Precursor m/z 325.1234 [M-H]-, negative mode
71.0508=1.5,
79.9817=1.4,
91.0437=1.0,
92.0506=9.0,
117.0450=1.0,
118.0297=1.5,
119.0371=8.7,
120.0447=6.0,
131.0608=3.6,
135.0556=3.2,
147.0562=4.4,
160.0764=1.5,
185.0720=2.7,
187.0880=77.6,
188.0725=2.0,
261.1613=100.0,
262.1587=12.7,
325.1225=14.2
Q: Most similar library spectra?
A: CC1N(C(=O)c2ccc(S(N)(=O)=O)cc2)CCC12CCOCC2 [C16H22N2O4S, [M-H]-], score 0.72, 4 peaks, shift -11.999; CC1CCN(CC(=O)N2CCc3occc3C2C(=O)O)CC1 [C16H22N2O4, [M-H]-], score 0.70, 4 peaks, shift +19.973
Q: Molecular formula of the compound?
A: C15H22N2O4S
Q: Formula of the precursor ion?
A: C15H21N2O4S-
Q: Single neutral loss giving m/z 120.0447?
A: C8H15NO3S
Q: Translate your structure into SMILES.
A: CC(C)COC1CCN(C(=O)c2ccc(S(N)(=O)=O)cc2)C1
Q: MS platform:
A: Bruker timsTOF Pro 2
Q: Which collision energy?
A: 40 eV
Q: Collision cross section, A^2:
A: 189.7
